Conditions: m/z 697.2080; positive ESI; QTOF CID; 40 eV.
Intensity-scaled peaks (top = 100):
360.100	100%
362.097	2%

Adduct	[2M+Na]+
Formula	C15H19N3O4S
Rdbe	8
